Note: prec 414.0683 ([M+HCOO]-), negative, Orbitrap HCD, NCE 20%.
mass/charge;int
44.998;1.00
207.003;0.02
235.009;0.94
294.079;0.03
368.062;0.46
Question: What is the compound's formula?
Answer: C19H16ClN3OS
Question: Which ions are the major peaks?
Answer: 368.062 C19H15ClN3OS-
Question: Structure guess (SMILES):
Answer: O=C(CSc1ccc(-c2ccc(Cl)cc2)nn1)NCc1ccccc1
